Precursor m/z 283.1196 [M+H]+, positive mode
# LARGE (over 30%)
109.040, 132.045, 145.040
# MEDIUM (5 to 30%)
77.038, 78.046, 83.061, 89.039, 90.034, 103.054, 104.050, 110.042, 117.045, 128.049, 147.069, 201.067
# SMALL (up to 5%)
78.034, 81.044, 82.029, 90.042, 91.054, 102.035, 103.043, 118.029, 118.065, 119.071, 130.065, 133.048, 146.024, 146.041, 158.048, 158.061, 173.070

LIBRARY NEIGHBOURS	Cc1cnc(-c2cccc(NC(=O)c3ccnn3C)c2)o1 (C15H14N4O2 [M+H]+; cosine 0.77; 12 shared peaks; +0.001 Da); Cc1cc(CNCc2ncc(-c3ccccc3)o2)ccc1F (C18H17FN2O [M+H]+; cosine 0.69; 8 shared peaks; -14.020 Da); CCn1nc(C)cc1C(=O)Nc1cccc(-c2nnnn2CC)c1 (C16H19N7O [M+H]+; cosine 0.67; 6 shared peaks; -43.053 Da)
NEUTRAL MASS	282.1117
FORMULA	C15H14N4O2
FRAGMENTS	201.067 C11H9N2O2+, 128.049 C9H6N+, 118.029 C7H4NO+, 109.040 C5H5N2O+, 104.050 C7H6N+, 90.034 C6H4N+, 83.061 C4H7N2+, 77.038 C6H5+
SMILES	Cc1coc(-c2cccc(NC(=O)c3ccnn3C)c2)n1
INSTRUMENT	Bruker timsTOF Pro 2
COLLISION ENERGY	60 eV
CCS	170.6
